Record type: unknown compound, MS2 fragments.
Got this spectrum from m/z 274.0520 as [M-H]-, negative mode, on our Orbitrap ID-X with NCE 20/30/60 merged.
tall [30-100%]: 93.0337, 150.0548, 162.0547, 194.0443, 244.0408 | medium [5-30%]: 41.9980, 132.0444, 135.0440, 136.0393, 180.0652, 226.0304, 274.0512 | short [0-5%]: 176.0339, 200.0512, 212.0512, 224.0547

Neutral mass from [M-H]-: 274.0520 + 1.0073 = 275.0593 Da.
Even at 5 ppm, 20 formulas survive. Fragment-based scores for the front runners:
C14H10FNO4 -0.4 ppm, 83%
C7H10FN7O2S -2.9 ppm, 81%
C11H11F2NO5 -4.6 ppm, 100%
C8H14N5O2PS -4.7 ppm, 83%
C11H11F2NO5 explains m/z 180.0652 as C9H10NO3-, a fragment for which C14H10FNO4 has no subformula.
best_formula=C11H11F2NO5 ppm_error=-4.6 rdbe=6
Fragment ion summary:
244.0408 C10H8F2NO4-, loss of formaldehyde (CH2O)
194.0443 C9H8NO4-, loss of C2H2F2O
180.0652 C9H10NO3-, loss of C2F2O2
162.0547 C9H8NO2-, loss of C2H2F2O3
150.0548 C8H8NO2-, loss of C3H2F2O3
132.0444 C8H6NO-, loss of C3H4F2O4
93.0337 C6H5O-, loss of C5H5F2NO4
What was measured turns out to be O=C(NC(CO)C(=O)O)c1ccccc1OC(F)F, i.e. C11H11F2NO5.
